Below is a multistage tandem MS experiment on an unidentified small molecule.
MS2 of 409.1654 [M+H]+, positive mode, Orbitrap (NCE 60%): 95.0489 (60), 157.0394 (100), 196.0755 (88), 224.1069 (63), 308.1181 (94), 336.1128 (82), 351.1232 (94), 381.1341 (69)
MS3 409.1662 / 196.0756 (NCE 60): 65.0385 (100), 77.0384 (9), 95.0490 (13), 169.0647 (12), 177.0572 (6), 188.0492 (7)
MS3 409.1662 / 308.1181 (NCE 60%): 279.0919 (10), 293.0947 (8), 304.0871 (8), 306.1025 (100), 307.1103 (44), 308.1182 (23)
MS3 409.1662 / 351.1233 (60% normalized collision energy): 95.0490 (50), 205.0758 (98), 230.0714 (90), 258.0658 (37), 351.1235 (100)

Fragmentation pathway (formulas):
C25H21N4O2+, minus C3H6O gives C22H15N4O+
- Formula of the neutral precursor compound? C25H20N4O2
- 2D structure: CCOc1ccc(-n2nc3c(=O)[nH]nc(-c4ccccc4)c3c2-c2ccccc2)cc1
- Proposed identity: 2-(4-ethoxyphenyl)-3,4-diphenyl-2,6-dihydro-7H-pyrazolo[3,4-d]pyridazin-7-one
